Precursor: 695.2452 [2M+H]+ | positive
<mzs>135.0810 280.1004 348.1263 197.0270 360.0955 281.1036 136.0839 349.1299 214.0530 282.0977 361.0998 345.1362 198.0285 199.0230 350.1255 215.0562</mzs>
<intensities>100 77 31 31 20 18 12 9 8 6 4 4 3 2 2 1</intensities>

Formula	C18H21NO4S
Smiles	Cc1ccc(S(C)(=O)=O)cc1C(=O)N1CCCCC1c1ccco1
Name	2-(furan-2-yl)-1-(5-methanesulfonyl-2-methylbenzoyl)piperidine
Instrument	Bruker timsTOF Pro 2
Collision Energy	40 eV
Ccs	246.6
